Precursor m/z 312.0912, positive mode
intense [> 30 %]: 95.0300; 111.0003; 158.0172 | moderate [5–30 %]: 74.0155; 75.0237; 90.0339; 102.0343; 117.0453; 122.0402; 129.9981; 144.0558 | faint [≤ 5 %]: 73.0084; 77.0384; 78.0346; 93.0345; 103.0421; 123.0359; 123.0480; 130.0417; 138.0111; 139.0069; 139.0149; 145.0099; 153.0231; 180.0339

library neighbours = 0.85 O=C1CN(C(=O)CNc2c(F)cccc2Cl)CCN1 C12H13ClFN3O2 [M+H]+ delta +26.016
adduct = [M+H]+
formula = C14H15ClFN3O2
precursor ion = C14H16ClFN3O2+
fragments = 158.0172 C7H6ClFN+; 129.9981 C6H4ClF+; 122.0402 C7H5FN+; 102.0343 C7H4N+; 95.0300 C6H4F+; 90.0339 C6H4N+
smiles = Fc1cccc(Cl)c1NCc1noc(C2CCOCC2)n1
name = 2-chloro-6-fluoro-N-{[5-(oxan-4-yl)-1,2,4-oxadiazol-3-yl]methyl}aniline
instrument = Bruker timsTOF Pro 2
collision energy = 60 eV
ccs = 170.3
